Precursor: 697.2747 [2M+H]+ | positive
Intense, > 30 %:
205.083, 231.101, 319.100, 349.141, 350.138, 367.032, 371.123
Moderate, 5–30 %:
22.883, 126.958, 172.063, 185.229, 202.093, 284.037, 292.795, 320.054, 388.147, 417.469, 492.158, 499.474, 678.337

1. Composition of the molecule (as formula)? C18H16N6O2
2. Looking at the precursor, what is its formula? C36H33N12O4+
3. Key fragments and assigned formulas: 349.141 C18H17N6O2+; 205.083 C8H9N6O+; 172.063 C8H6N5+
4. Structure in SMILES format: CC(NC(=O)Nc1cnn(-c2ncccn2)c1)c1cc2ccccc2o1
5. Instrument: Bruker timsTOF Pro 2
6. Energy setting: 40 eV
7. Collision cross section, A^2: 286.2
